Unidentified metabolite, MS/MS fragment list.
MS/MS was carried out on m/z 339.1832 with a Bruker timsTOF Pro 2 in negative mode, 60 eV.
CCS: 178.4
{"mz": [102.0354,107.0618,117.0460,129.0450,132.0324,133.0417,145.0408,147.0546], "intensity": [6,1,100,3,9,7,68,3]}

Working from [M-H]-: M = 339.1832 + 1.0073 = 340.1905 Da.
formula_candidates=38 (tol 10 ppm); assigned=C19H24N4O2; error=+1.6 ppm; rdbe=10
Main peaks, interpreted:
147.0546 C8H7N2O-, loss of C11H16N2O
145.0408 C8H5N2O-, loss of C11H18N2O
133.0417 C7H5N2O-, loss of C12H18N2O
132.0324 C7H4N2O-, loss of C12H19N2O
129.0450 C8H5N2-, loss of C11H18N2O2
117.0460 C7H5N2-, loss of C12H18N2O2
102.0354 C7H4N-, loss of C12H19N3O2
Parts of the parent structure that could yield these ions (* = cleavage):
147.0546 *N1CC(=O)Nc2ccccc21
145.0408 *N1CC(=O)Nc2ccccc21
Answer: C19H24N4O2, Cc1nn(CC(C)C)c(C)c1CC(=O)N1CC(=O)Nc2ccccc21
